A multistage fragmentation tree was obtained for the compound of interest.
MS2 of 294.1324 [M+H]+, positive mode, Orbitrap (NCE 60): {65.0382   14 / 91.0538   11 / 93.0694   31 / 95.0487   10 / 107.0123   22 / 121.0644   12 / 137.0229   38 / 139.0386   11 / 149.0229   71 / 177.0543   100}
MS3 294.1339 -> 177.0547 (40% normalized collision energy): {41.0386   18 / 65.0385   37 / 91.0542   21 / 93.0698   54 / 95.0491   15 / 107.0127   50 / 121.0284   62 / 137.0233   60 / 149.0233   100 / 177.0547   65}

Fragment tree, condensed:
C15H20NO5+ -(C5H11NO2)-> C10H9O3+
Deduce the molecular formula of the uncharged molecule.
C15H19NO5
Suggested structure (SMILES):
CC(C)C(NC(=O)c1ccc2c(c1)OCCCO2)C(=O)O
